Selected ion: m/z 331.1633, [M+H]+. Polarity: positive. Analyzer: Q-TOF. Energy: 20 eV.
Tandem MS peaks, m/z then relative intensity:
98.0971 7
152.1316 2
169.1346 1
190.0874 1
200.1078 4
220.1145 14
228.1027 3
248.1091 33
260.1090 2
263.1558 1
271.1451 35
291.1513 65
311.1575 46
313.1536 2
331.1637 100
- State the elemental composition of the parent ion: C16H22F3N2O2+
- Determine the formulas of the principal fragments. 311.1575 C16H21F2N2O2+; 291.1513 C16H20FN2O2+; 271.1451 C16H19N2O2+; 248.1091 C14H15FNO2+; 98.0971 C6H12N+
- What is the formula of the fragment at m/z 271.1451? C16H19N2O2+
- Molecular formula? C16H21F3N2O2
- How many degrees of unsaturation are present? 6
- Substructures: amide; secondary amine; benzene ring; pyrrolidine; trifluoromethyl
- Please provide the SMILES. CNCC1CCN(C(=O)C(C)Oc2ccccc2C(F)(F)F)C1
